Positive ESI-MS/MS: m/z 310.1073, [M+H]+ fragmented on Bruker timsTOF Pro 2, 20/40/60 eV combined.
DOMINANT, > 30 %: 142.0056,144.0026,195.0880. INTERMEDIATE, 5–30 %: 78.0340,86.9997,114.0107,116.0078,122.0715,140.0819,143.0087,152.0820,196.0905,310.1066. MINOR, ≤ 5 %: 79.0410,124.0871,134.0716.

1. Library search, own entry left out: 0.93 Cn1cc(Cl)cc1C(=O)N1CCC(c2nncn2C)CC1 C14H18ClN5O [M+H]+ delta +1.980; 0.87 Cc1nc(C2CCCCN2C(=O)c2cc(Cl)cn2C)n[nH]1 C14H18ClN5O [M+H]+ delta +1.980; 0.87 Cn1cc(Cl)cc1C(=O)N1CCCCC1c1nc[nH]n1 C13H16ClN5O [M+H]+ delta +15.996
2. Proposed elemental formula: C13H16ClN5O2
3. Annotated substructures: amide, aryl chloride
4. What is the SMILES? C1COC(c2ncn[nH]2)C1CNC(=O)c1cc(Cl)cn1C
